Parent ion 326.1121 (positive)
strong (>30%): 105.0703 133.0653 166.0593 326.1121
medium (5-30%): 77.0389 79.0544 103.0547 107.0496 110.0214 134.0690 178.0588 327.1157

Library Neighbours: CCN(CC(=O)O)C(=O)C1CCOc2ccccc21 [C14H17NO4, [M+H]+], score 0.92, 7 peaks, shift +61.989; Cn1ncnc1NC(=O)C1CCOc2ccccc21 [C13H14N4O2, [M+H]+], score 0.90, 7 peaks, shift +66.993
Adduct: [M+H]+
Neutral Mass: 325.1038
Formula: C15H14F3N3O2
Fragments: 178.0588 C6H7F3N3+; 166.0593 C5H7F3N3+; 133.0653 C9H9O+; 105.0703 C8H9+; 103.0547 C8H7+
Diagnostic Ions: 77.0389 = phenyl
Name: N-[1-(2,2,2-trifluoroethyl)-1H-pyrazol-4-yl]-3,4-dihydro-2H-1-benzopyran-3-carboxamide
Smiles: c1(NC(=O)C2COc3ccccc3C2)cnn(CC(F)(F)F)c1
Instrument: Bruker timsTOF Pro 2
Collision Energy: stepped 20/40/60 eV
Ccs: 173.5
